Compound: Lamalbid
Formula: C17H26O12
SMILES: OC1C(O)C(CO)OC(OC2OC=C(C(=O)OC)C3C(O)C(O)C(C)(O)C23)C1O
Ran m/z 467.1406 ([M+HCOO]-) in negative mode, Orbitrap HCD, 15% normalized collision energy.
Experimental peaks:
mz = [421.133,259.081,467.139,227.128,44.998];
int = [1.00,0.81,0.10,0.06,0.03];
annotation = ["C17H25O12-","C11H15O7-","","","CHO2-"]
